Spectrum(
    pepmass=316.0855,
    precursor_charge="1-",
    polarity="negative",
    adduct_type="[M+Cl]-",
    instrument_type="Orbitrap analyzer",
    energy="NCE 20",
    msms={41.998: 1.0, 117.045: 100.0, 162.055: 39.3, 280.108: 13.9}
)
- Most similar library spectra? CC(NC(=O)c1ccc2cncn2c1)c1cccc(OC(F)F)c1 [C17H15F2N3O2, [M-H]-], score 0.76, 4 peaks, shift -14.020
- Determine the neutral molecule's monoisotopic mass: 281.1164
- Formula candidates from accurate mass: C16H15N3O2 (-1.2 ppm), C7H17FN7O2P (-1.6 ppm), C11H16ClN7 (+1.9 ppm), C9H12FN9O (+4.3 ppm); 12 CHNOPSFCl formulas within 5 ppm
- Formula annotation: C16H15N3O2
- Which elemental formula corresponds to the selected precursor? C16H15ClN3O2-
- Main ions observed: 280.108 C16H14N3O2-; 162.055 C9H8NO2-; 117.045 C7H5N2-
- Output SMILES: N#Cc1ccc(NC(=O)NCC(O)c2ccccc2)cc1
